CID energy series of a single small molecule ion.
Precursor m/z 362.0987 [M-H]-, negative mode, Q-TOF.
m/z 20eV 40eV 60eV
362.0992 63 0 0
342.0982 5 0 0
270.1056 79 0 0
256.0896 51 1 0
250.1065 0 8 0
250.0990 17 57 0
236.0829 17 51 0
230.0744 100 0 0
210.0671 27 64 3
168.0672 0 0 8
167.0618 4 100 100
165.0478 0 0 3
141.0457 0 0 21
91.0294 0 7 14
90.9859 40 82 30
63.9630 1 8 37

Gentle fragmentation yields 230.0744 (C12H9FN3O-) as the main ion, while stronger fragmentation makes 167.0618 (C11H7N2-) the main ion.
1. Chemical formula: C17H18FN3O3S
2. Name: 4-{2-[(2-fluorophenyl)amino]pyridine-3-carbonyl}-2-methyl-1lambda6-thiomorpholine-1,1-dione
3. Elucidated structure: O=S1(=O)CCN(C(=O)c2cccnc2Nc2ccccc2F)CC1C
